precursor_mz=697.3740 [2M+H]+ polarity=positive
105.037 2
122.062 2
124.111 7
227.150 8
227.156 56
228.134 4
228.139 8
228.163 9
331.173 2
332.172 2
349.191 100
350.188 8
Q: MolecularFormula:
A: C22H24N2O2
Q: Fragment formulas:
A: 349.191 C22H25N2O2+, 228.139 C15H18NO+, 227.156 C15H19N2+
Q: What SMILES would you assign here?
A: O=C(NCC1CC2(CCC2)CN1C(=O)c1ccccc1)c1ccccc1
Q: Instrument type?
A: Bruker timsTOF Pro 2
Q: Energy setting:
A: 40 eV
Q: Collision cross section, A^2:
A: 274.6
